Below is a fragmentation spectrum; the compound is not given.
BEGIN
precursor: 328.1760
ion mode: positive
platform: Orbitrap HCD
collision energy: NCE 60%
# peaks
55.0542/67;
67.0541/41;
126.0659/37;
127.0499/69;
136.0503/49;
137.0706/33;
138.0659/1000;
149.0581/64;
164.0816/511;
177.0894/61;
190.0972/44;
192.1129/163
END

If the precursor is [M+H]+, then M = 328.1760 - 1.0073 = 327.1687 Da.
My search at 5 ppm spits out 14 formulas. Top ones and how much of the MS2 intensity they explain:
C12H22ClN9 +0.2 ppm, 18%
C17H21N5O2 -2.4 ppm, 100%
C9H23ClFN9O -3.3 ppm, 21%
The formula C17H21N5O2 best accounts for the observed fragments, at -2.4 ppm and RDBE 10.
Subformula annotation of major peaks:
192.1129 C10H14N3O+, loss of C7H8N2O
177.0894 C9H11N3O+, loss of C8H11N2O
164.0816 C8H10N3O+, loss of C9H12N2O
149.0581 C7H7N3O+, loss of C10H15N2O
138.0659 C6H8N3O+, loss of C11H14N2O
136.0503 C6H6N3O+, loss of C11H16N2O
55.0542 C4H7+, loss of C13H15N5O2
Possible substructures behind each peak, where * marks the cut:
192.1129 *CC1CCN(c2ncc(OC)cn2)C1
177.0894 *C1CCN(c2ncc(OC)cn2)C1
Everything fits n1nc(OCC2CCN(c3ncc(OC)cn3)C2)ccc1C1CC1, a C17H21N5O2 molecule.
Heads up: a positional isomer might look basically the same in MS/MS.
